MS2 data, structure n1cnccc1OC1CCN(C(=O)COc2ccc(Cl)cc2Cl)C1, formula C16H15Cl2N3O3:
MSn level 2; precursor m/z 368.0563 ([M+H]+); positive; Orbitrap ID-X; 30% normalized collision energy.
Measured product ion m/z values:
mz  rel_int  annotation
70.065  100  C4H8N+
83.073  38  C5H9N+
97.040  85  C4H5N2O+
111.068  31  C6H9NO+
174.972  19  C7H5Cl2O+
209.061  7
244.029  49  C11H12Cl2NO+
272.024  32  C12H12Cl2NO2+
